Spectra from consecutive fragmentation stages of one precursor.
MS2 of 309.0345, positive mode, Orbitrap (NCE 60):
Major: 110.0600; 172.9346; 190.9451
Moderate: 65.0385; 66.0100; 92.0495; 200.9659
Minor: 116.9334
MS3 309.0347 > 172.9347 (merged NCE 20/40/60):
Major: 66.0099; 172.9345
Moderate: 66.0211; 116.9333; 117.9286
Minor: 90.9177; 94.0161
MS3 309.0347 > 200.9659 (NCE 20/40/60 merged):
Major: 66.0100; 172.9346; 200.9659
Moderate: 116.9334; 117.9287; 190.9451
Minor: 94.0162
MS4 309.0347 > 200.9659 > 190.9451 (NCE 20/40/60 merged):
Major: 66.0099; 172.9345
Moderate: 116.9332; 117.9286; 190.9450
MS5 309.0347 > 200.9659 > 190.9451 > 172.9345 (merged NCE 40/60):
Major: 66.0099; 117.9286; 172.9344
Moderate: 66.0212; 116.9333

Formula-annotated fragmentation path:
C12H14BrN4O+ -(C8H12N2)-> C4H2BrN2O+
C12H14BrN4O+ -(C6H8N2)-> C6H6BrN2O+
Precursor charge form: [M+H]+
Proposed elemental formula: C12H13BrN4O
Structure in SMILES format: c1cccnc1CNC(=O)c1c(Br)cnn1CC
